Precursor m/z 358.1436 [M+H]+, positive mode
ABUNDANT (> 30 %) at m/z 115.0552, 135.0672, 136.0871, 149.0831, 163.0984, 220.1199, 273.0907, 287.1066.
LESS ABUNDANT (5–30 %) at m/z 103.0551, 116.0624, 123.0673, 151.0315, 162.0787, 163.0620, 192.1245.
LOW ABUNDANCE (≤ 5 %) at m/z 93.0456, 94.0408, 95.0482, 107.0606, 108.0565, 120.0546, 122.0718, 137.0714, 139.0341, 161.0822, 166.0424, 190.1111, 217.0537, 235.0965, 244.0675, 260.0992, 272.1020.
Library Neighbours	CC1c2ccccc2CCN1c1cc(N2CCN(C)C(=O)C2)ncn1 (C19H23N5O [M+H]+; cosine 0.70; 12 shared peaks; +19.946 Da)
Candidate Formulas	C15H21ClFN5O2 (-1.3 ppm), C18H20ClN5O (+1.9 ppm), C16H25ClN3O2P (-2.7 ppm), C13H25FNO7P (+3.0 ppm), C17H24ClNO5 (+5.7 ppm); 72 CHNOPSFCl formulas within 10 ppm
Formula	C18H20ClN5O
Fragments	287.1066 C15H16ClN4+, 273.0907 C14H14ClN4+, 220.1199 C10H14N5O+, 163.0984 C8H11N4+, 136.0871 C7H10N3+, 135.0672 C6H7N4+, 116.0624 C9H8+, 115.0552 C9H7+
Smiles	n1cnc(N2CCc3cccc(Cl)c3C2)cc1N1CCN(C)C(=O)C1
Name	4-[6-(8-chloro-1,2,3,4-tetrahydroisoquinolin-2-yl)pyrimidin-4-yl]-1-methylpiperazin-2-one
Instrument	Bruker timsTOF Pro 2
Collision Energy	60 eV
Ccs	189.7
